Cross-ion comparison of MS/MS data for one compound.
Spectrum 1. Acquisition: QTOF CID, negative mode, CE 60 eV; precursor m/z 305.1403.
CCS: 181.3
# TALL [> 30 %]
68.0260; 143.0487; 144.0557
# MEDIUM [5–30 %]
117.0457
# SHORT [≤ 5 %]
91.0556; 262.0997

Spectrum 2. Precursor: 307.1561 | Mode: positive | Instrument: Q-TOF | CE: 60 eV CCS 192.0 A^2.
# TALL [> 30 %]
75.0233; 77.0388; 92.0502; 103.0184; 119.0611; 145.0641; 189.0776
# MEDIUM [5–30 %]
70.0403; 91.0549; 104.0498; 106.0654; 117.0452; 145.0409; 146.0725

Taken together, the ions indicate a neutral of 306.1476 from 305.1403 as [M-H]-, 306.1488 from 307.1561 as [M+H]+.
Question: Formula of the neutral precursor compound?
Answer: C18H18N4O
Question: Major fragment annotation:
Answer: from the [M+H]+ precursor, 189.0776 C9H9N4O+; 145.0641 C10H9O+; 103.0184 C7H3O+; 92.0502 C6H6N+; 75.0233 C6H3+
Question: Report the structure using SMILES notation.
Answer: Cc1ccccc1C(C)NC(=O)c1ccc(-n2cncn2)cc1
